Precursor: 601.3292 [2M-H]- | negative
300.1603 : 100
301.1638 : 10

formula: C18H23NO3
rdbe: 8
instrument: Bruker timsTOF Pro 2
collision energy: 20 eV
ccs: 258.0
